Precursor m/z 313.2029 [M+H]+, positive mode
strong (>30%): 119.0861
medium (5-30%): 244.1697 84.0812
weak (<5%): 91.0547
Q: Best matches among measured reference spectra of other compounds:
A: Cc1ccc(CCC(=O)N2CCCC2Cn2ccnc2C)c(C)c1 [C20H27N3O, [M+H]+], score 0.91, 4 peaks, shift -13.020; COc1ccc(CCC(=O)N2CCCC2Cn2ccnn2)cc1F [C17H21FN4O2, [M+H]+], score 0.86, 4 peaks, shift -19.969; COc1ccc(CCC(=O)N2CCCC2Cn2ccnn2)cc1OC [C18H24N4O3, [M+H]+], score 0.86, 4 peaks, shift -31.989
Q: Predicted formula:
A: C18H24N4O
Q: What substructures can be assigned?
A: amide; benzene ring; pyrrolidine
Q: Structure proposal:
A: Cc1ccc(CCC(=O)N2CCCC2Cn2ccnn2)c(C)c1
Q: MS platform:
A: Bruker timsTOF Pro 2
Q: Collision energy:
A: 40 eV
Q: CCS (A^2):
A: 167.8
